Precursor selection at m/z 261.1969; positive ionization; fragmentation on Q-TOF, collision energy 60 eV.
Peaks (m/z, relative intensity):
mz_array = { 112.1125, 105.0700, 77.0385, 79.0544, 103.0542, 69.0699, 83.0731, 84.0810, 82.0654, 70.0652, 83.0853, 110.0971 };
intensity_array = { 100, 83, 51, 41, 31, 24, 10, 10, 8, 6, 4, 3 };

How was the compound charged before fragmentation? [M+H]+. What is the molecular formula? C16H24N2O. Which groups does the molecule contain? amide; tertiary amine; benzene ring; piperidine. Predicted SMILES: Cc1ccc(CNC(=O)CN2CCCC(C)C2)cc1.
